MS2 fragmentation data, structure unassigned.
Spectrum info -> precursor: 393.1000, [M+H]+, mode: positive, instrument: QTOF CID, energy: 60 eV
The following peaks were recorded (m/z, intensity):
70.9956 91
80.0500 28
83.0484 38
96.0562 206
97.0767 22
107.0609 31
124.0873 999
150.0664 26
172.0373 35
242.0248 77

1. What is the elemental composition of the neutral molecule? C18H15F3N4OS
2. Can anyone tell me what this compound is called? N-{4H,5H,6H-pyrrolo[1,2-b]pyrazol-2-yl}-2-{2-[4-(trifluoromethyl)phenyl]-1,3-thiazol-4-yl}acetamide
3. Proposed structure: O=C(Cc1csc(-c2ccc(C(F)(F)F)cc2)n1)Nc1cc2n(n1)CCC2
